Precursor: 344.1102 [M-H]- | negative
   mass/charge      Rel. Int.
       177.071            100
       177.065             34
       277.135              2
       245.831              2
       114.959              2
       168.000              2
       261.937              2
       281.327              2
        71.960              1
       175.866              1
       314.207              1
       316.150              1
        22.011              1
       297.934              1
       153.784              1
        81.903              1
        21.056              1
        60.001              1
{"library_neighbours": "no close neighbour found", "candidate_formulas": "C14H23N3O3S2 (-1.8 ppm), C10H20FN3O9 (-2.6 ppm), C14H15N7O4 (-3.1 ppm), C17H16F5NO (+6.6 ppm), C13H26Cl2FN3S (-9.8 ppm); 69 CHNOPSFCl formulas within 10 ppm", "formula": "C14H23N3O3S2", "precursor_ion": "C14H22N3O3S2-", "groups": "sulfonamide, urea, piperidine, thiophene", "smiles": "s1cccc1CC(C)NC(=O)N1CCC(CS(N)(=O)=O)CC1", "instrument": "Bruker timsTOF Pro 2", "collision_energy": "20/40/60 eV combined", "ccs": "186.3"}
